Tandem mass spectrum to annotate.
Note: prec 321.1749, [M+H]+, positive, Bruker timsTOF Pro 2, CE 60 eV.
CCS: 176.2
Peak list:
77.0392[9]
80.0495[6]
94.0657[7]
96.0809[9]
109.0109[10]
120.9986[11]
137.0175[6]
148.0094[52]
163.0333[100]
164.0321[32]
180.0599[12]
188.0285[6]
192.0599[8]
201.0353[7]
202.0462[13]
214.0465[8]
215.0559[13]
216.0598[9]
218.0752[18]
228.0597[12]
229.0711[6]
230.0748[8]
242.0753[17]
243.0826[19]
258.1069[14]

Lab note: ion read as [M+H]+, so M = 321.1749 - 1.0073 = 320.1676 Da.
Of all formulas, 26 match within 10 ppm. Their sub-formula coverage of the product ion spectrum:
C16H24N4OS +1.7 ppm, 79%
C14H26FN2O3P +3.5 ppm, 68%
C13H22F2N4O3 +5.1 ppm, 57%
C9H21FN10S +6.5 ppm, 55%
On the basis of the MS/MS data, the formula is C16H24N4OS (+1.7 ppm; 7 rings and double bonds).
MS2 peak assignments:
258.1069 C14H16N3S+, loss of C2H9NO
242.0753 C13H12N3S+, loss of C3H13NO
228.0597 C12H10N3S+, loss of C4H15NO
218.0752 C11H12N3S+, loss of C5H13NO
216.0598 C11H10N3S+, loss of C5H15NO
180.0599 C8H10N3S+, loss of C8H15NO
163.0333 C8H7N2S+, loss of C8H18N2O
148.0094 C7H4N2S+, loss of C9H21N2O
96.0809 C6H10N+, loss of C10H15N3OS
Bond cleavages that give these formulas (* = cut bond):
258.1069 *CC1(*)CCCN(c2ncnc3sc(CC)cc23)C1
242.0753 *C1(*)CCCN(c2ncnc3sc(CC)cc23)C1
180.0599 *N(*)c1ncnc2sc(CC)cc12
163.0333 *c1ncnc2sc(CC)cc12
Result: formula C16H24N4OS, SMILES CCc1cc2c(N3CCCC(O)(CN(C)C)C3)ncnc2s1
